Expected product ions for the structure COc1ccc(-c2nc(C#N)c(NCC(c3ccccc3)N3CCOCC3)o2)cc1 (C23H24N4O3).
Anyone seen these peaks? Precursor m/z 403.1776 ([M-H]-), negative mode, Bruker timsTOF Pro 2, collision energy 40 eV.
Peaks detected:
> 30 %: [198.0310 213.0541]
5–30 %: [146.0248]
≤ 5 %: [212.0457]
